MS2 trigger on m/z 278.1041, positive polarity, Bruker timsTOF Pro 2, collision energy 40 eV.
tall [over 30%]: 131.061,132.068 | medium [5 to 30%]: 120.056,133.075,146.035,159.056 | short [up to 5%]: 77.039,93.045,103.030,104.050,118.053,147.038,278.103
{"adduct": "[M+H]+", "formula": "C15H11N5O", "smiles": "N#Cc1cncc(NC(=O)Cc2c[nH]c3ncccc23)c1"}
